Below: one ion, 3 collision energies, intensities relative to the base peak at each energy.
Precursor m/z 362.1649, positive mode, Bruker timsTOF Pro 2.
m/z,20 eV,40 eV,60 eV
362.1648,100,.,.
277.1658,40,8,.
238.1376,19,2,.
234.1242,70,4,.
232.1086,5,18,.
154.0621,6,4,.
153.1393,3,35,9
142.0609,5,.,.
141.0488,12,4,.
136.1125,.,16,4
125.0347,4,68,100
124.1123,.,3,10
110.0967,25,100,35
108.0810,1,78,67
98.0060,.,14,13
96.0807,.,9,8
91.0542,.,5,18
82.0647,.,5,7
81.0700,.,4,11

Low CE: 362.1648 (C17H24N5O2S+) most intense. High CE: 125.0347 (C5H5N2O2+) most intense.
adduct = [M+H]+
fragments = 277.1658 C14H21N4O2+, 238.1376 C12H20N3S+, 234.1242 C12H16N3O2+, 232.1086 C12H14N3O2+, 153.1393 C9H17N2+, 141.0488 C6H9N2S+, 136.1125 C9H14N+, 125.0347 C5H5N2O2+
formula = C17H23N5O2S
smiles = Cc1n[nH]c(C(=O)N2CCC3(CC2)CC3N(C)Cc2nccs2)c1O
name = 3-methyl-5-(1-{methyl[(1,3-thiazol-2-yl)methyl]amino}-6-azaspiro[2.5]octane-6-carbonyl)-1H-pyrazol-4-ol
